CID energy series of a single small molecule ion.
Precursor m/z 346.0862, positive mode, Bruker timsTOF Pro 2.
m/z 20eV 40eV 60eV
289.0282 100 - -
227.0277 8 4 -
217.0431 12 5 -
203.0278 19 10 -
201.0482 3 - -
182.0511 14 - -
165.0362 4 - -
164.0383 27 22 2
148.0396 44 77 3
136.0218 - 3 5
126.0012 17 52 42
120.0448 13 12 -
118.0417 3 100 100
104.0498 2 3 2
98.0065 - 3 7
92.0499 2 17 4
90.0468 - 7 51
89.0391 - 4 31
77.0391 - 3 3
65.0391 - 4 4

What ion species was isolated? [M+H]+. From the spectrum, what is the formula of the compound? C16H15N3O4S. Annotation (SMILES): Cc1ccc([N+](=O)[O-])c(C(=O)Nc2sccc2C(=O)NC2CC2)c1.
